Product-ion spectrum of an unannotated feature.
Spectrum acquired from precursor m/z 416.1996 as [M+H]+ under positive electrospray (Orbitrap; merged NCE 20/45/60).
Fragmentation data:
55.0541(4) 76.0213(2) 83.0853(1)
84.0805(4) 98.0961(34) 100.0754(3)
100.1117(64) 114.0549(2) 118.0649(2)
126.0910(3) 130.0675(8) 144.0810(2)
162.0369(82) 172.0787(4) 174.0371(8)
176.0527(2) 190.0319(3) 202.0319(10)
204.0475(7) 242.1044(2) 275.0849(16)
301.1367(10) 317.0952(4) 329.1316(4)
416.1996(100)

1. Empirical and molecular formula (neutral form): C22H29N3O3S
2. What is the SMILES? O=C(CSc1cn(CC(=O)N2CCOCC2)c2ccccc12)N1CCCCCC1
